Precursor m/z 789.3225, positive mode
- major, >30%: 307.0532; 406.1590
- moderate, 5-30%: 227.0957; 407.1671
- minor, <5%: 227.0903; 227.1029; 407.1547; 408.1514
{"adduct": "[2M+Na]+", "formula": "C18H26FN3O3S", "groups": "amide, sulfonamide, benzene ring, piperidine, aryl fluoride", "smiles": "N1(C(=O)c2ccccc2F)CCC(NS(=O)(=O)N2CCCCCC2)CC1", "name": "N-[1-(2-fluorobenzoyl)piperidin-4-yl]azepane-1-sulfonamide", "instrument": "Bruker timsTOF Pro 2", "collision_energy": "60 eV", "ccs": "266.9"}
